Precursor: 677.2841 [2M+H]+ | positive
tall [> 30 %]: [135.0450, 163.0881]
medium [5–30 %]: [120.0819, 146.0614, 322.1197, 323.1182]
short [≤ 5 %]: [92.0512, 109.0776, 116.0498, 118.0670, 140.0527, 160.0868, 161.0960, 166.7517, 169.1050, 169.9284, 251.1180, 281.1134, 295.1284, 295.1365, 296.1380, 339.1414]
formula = C18H18N4O3
fragments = 163.0881 C9H11N2O+, 146.0614 C9H8NO+, 120.0819 C8H10N+
groups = amide, methoxy, aniline nitrogen, benzene ring
smiles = COc1ccc(-c2nc(CNc3ccc(C(N)=O)c(C)c3)no2)cc1
instrument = Bruker timsTOF Pro 2
collision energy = 60 eV
ccs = 258.3
